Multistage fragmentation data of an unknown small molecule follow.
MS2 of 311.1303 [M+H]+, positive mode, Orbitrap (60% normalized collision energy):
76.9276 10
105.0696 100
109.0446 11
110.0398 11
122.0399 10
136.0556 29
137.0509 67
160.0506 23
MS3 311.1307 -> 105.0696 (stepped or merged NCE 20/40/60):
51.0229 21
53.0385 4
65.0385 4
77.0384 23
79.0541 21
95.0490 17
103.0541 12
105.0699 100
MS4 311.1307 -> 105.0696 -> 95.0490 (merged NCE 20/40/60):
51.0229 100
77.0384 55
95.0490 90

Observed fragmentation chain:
C17H16FN4O+ -(C9H7FN4O)-> C8H9+
1. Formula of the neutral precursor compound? C17H15FN4O
2. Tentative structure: Cc1ccc(Cc2n[nH]c(Nc3ccccc3F)nc2=O)cc1
